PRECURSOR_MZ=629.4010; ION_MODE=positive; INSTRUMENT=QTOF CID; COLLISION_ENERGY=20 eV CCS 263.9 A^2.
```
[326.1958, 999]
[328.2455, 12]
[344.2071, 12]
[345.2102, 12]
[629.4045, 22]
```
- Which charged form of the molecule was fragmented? [2M+Na]+
- Neutral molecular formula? C16H25N5O
- Which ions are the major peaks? 326.1958 C16H25N5NaO+
